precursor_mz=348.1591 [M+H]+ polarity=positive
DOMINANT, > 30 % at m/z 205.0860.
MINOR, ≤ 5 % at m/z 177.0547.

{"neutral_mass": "347.1521", "formula": "C22H21NO3", "rdbe": "13", "smiles": "CCOc1ccc(C(=O)CCC(=O)Nc2cccc3ccccc23)cc1", "instrument": "Orbitrap ID-X", "collision_energy": "NCE 20%"}
